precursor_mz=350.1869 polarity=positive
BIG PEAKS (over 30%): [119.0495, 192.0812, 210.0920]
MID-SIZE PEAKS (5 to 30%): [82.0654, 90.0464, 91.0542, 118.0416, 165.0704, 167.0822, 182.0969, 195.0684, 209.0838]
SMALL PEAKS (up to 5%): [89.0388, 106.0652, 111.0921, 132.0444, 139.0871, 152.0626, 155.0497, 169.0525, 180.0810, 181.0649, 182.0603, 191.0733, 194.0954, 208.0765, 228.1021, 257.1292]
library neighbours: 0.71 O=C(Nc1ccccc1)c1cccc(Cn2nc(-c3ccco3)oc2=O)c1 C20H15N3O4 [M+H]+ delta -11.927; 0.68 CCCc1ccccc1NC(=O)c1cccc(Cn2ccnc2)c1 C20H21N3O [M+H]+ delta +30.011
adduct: [M+H]+
formula: C21H23N3O2
fragments: 210.0920 C14H12NO+, 192.0812 C14H10N+, 119.0495 C8H7O+
diagnostic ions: 91.0542 = benzyl/tropylium
groups: amide; lactam; tertiary amine; benzene ring; piperidine
smiles: O=C(Nc1ccccc1)c1cccc(CN2CCC3C(=O)NCC3C2)c1
name: rac-3-{[(3aR,7aS)-1-oxo-octahydro-1H-pyrrolo[3,4-c]pyridin-5-yl]methyl}-N-phenylbenzamide
instrument: Bruker timsTOF Pro 2
collision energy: 40 eV
ccs: 197.4
